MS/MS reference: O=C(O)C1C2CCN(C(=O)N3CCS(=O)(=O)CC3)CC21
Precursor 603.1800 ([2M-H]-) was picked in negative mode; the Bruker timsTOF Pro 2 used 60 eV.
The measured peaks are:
183.0779 999 C8H11N2O3-
140.0717 143 C7H10NO2-
301.0865 101 C12H17N2O5S-
195.0778 70 C9H11N2O3-
165.1034 62 C9H13N2O-
209.0929 52 C10H13N2O3-
